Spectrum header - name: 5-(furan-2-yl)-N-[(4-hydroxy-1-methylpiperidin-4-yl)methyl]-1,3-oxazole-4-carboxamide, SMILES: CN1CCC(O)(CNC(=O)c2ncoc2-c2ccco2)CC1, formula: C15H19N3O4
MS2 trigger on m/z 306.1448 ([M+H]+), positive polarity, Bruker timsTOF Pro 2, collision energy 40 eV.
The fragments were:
**Faint [below 5%]** 82.0654 [C5H8N+], 108.0811 [C7H10N+], 161.0354 [C8H5N2O2+]
**Moderate [5-30%]** 95.0731 [C6H9N+], 134.0242 [C7H4NO2+]
**Intense [above 30% of base peak]** 106.0291 [C6H4NO+], 110.0969 [C7H12N+], 162.0190 [C8H4NO3+]
CCS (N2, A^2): 174.1
